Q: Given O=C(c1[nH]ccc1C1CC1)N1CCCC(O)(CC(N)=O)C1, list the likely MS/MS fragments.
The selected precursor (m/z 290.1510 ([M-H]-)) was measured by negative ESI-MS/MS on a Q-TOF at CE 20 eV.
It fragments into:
• (231.114 100)
• (255.111 11)
• (272.137 6)
• (290.150 5)
Ion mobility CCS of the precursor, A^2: 178.4
